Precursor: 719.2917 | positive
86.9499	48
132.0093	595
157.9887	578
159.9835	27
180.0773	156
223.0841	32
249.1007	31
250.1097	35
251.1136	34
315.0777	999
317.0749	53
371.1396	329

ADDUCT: [2M+Na]+
FORMULA: C18H24N2O3S
FRAGMENTS: 315.0777 C14H16N2NaO3S+, 223.0841 C12H12N2NaO+, 157.9887 C3H5NNaO3S+, 132.0093 C2H7NNaO2S+, 86.9499 NaO2S+
GROUPS: sulfone, urea, benzene ring
SMILES: c12ccccc1ccc(CNC(=O)NCCS(=O)(=O)C(C)(C)C)c2
INSTRUMENT: Bruker timsTOF Pro 2
COLLISION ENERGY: 60 eV
CCS: 256.4
